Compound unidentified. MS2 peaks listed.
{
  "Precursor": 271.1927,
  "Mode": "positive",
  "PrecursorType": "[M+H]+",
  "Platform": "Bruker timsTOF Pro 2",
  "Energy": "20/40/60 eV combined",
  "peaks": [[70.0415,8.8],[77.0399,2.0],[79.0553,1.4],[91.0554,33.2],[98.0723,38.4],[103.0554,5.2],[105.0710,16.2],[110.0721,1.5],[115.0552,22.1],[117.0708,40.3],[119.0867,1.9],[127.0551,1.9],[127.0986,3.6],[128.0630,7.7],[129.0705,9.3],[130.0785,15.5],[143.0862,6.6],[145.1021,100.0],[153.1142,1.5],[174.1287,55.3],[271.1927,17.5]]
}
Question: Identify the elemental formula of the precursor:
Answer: C16H23N4+
Question: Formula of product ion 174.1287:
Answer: C12H16N+
Question: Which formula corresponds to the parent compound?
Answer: C16H22N4
Question: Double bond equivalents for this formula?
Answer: 8
Question: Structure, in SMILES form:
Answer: CCn1ncnc1CNC1CC(C)(c2ccccc2)C1
